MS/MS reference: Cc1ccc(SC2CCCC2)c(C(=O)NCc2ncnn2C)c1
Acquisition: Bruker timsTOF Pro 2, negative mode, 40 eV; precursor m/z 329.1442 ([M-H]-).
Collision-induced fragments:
82.0413   6,
91.0553   4,
97.0124   6,
97.0538   4,
99.0272   30,
122.0189   22,
123.0286   38,
151.0188   7,
166.0347   3,
180.0482   4,
261.0811   100
